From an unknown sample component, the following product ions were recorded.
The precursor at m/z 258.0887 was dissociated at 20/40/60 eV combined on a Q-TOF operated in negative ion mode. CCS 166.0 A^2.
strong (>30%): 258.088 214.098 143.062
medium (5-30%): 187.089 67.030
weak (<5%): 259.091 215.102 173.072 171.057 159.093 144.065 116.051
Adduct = [M-H]-
Neutral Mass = 259.0957
Precursor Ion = C13H12N3O3-
Fragments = 214.098 C12H12N3O-; 143.062 C9H7N2-; 116.051 C8H6N-; 67.030 C3H3N2-
Neutral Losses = CO2 (carbon dioxide) to 214.098
Formula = C13H13N3O3
Rdbe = 9
Groups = carboxylic acid, amide, benzene ring, pyrazole
Smiles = CC(NC(=O)c1cccc(-n2cccn2)c1)C(=O)O
